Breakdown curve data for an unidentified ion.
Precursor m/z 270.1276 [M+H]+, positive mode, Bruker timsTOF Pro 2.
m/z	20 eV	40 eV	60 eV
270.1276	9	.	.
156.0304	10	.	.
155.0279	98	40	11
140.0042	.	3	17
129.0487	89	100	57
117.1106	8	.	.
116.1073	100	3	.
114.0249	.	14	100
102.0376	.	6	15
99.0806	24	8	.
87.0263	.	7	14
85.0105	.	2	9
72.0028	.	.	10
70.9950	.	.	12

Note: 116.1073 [C6H14NO+] is the top peak at low CE, replaced by 114.0249 [C4H6N2S+] once the energy is high.
{"fragments": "155.0279 C6H7N2OS+, 140.0042 C5H4N2OS+, 129.0487 C5H9N2S+, 116.1073 C6H14NO+, 114.0249 C4H6N2S+, 99.0806 C6H11O+", "formula": "C12H19N3O2S", "smiles": "CCc1csc(NC(=O)NC(C)C2CCCO2)n1"}
